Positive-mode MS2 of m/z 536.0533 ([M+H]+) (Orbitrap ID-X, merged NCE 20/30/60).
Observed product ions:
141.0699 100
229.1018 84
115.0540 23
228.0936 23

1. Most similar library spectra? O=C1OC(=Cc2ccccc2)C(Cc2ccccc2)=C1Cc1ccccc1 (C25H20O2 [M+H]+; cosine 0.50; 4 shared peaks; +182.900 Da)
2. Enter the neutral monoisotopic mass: 535.0453
3. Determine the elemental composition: C27H22BrNO4S
4. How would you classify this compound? Phenylpropanoids and polyketides > Cinnamic acids and derivatives
5. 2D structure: c1(S(=O)(=O)NC(=O)C=Cc2ccccc2Cc2ccc3ccccc3c2)cc(Br)ccc1OC
